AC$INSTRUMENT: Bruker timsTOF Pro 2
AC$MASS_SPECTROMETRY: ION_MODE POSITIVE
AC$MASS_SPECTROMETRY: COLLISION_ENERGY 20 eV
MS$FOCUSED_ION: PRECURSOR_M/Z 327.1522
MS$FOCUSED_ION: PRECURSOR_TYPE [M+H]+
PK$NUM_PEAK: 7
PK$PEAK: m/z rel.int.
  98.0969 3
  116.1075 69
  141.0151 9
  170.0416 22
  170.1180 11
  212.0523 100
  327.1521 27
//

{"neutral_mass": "326.1442", "fragments": "212.0523 C10H8F2NO2+, 170.1180 C9H16NO2+, 170.0416 C8H6F2NO+, 141.0151 C7H3F2O+, 116.1075 C6H14NO+", "formula": "C16H20F2N2O3", "smiles": "CC1CN(C(=O)CCNC(=O)c2ccc(F)cc2F)CC(C)O1", "name": "N-[3-(2,6-dimethylmorpholin-4-yl)-3-oxopropyl]-2,4-difluorobenzamide"}
